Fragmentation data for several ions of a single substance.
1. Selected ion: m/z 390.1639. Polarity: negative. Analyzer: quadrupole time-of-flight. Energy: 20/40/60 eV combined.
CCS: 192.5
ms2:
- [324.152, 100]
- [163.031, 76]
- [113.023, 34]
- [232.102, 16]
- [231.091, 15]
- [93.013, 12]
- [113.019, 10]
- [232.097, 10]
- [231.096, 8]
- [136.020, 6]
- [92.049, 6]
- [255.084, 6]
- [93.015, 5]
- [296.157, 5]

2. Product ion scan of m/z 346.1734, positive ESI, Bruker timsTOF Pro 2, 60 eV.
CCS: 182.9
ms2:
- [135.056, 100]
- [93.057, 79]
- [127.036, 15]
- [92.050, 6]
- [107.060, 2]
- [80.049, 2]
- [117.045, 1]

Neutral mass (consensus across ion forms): 345.1657 from 390.1639 as [M+HCOO]-, 345.1661 from 346.1734 as [M+H]+
Formula	C19H21F2N3O
Fragments	from the [M+HCOO]- precursor, 324.152 C19H19FN3O-; 232.102 C13H13FN2O-; 113.019 C6H3F2-; 93.013 C6H2F-; 92.049 C6H6N-
Smiles	O=C(NCc1cccnc1)N(Cc1cc(F)ccc1F)C1CCCC1
